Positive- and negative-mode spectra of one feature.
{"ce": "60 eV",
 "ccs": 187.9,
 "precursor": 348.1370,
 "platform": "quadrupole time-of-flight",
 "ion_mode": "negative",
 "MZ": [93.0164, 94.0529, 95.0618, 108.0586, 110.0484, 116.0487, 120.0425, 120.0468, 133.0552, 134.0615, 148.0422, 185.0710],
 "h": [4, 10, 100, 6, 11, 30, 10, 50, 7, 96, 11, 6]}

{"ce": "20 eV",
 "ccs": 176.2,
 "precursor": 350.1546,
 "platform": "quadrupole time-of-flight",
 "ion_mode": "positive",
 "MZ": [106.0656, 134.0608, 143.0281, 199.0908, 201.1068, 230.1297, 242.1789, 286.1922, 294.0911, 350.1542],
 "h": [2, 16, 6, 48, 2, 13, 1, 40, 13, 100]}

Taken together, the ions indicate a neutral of 349.1443 from 348.1370 as [M-H]-; 349.1473 from 350.1546 as [M+H]+.
What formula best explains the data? C17H23N3O3S. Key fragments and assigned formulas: from the [M+H]+ precursor, 294.0911 C13H16N3O3S+, 199.0908 C9H15N2OS+, 143.0281 C5H7N2OS+, 134.0608 C8H8NO+. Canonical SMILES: Cc1nc(S(=O)(=O)Cc2ccc(C(N)=O)cc2)n(CC(C)C)c1C.
